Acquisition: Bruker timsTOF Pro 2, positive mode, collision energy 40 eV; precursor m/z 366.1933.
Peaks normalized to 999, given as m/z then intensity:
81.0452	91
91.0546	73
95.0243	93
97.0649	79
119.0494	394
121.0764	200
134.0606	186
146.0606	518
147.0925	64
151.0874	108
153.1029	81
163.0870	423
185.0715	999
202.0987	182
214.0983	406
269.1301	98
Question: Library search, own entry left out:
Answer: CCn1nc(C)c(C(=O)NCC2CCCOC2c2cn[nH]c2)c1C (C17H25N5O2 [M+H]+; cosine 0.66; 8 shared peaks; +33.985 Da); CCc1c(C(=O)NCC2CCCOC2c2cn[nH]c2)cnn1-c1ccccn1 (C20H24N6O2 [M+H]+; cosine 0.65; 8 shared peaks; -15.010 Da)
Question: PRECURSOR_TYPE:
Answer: [M+H]+
Question: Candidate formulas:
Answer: C9H26ClF2N9O2 (-1.6 ppm), C20H23N5O2 (+2.3 ppm), C15H24ClN9 (+4.7 ppm), C18H33Cl2NO2 (-7.7 ppm); 40 CHNOPSFCl formulas within 10 ppm
Question: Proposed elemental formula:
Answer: C20H23N5O2
Question: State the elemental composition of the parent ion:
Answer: C20H24N5O2+
Question: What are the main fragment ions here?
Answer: 214.0983 C12H12N3O+; 202.0987 C11H12N3O+; 185.0715 C11H9N2O+; 163.0870 C9H11N2O+; 146.0606 C9H8NO+; 134.0606 C8H8NO+; 121.0764 C7H9N2+; 119.0494 C8H7O+
Question: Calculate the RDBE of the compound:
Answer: 12
Question: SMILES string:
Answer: c1n[nH]cc1C1OCCCC1CNC(=O)c1cccc(Cn2ccnc2)c1
Question: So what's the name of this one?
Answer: rac-3-[(1H-imidazol-1-yl)methyl]-N-{[(2R,3S)-2-(1H-pyrazol-4-yl)oxan-3-yl]methyl}benzamide
